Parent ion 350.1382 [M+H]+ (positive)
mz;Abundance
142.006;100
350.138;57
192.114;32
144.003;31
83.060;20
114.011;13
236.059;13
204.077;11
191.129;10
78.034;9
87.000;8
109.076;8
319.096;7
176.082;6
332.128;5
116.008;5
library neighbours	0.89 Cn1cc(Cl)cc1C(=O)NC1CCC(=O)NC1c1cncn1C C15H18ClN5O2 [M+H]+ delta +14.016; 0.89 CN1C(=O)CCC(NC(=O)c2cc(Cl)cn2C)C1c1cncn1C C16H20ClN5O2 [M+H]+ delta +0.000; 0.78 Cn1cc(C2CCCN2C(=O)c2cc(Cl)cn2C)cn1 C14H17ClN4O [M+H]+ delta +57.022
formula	C16H20ClN5O2
fragments	192.114 C10H14N3O+; 142.006 C6H5ClNO+; 83.060 C4H7N2+
groups	amide, lactam, imidazole, aryl chloride
smiles	c1c(Cl)cc(C(=O)NC2CCC(=O)N(C)C2c2nccn2C)n1C
instrument	Bruker timsTOF Pro 2
collision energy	stepped 20/40/60 eV
ccs	185.4
